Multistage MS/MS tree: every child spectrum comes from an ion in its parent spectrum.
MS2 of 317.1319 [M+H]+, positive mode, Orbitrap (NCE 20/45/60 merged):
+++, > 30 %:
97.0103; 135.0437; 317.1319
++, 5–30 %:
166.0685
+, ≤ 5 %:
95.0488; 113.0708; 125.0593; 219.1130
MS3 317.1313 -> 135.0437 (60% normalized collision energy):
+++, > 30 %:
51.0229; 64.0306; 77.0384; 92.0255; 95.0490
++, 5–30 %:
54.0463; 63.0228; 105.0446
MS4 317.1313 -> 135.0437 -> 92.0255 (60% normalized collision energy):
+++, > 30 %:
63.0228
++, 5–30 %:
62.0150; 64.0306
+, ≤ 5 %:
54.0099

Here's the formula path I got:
C17H21N2O2S+ -(C9H14N2S)-> C8H7O2+ -(C2H3O)-> C6H4O+
{"formula": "C17H20N2O2S", "smiles": "COc1ccc(C(=O)NC2CCN(Cc3ccsc3)C2)cc1"}
